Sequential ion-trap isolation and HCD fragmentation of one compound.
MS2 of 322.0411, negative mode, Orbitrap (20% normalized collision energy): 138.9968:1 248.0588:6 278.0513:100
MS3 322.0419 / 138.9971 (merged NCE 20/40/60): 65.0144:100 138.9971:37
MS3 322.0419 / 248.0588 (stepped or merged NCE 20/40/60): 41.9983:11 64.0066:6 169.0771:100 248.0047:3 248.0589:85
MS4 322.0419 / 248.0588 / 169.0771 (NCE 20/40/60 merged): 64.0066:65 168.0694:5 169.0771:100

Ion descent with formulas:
C14H13ClN3O2S-, minus C9H10ClNO gives C5H3N2OS-
{"adduct": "[M-H]-", "formula": "C14H14ClN3O2S", "class": "Thioethers / Aryl thioethers", "smiles": "c1(Nc2cc(Cl)nc(SCC(=O)O)n2)cccc(C)c1C", "name": "Pirinixic acid"}
